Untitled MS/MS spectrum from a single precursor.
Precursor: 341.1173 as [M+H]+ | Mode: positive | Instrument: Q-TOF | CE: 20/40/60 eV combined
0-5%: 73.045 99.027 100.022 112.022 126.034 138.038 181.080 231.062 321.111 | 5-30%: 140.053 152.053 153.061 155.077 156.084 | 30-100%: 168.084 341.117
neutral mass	340.1091
formula	C13H22F2N2O2S2
rdbe	3
groups	sulfonamide, thiazole
name	N-[2-(4-tert-butyl-1,3-thiazol-2-yl)ethyl]-3,3-difluorobutane-1-sulfonamide
smiles	CC(F)(F)CCS(=O)(=O)NCCc1nc(C(C)(C)C)cs1
